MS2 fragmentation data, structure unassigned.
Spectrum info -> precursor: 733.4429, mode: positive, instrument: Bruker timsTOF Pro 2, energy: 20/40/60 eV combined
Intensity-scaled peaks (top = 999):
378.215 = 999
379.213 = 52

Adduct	[2M+Na]+
Formula	C21H29N3O2
Smiles	Cc1ccc(CC(CO)CNC(=O)NCc2cccc(N(C)C)c2)cc1
Name	3-{[3-(dimethylamino)phenyl]methyl}-1-{3-hydroxy-2-[(4-methylphenyl)methyl]propyl}urea
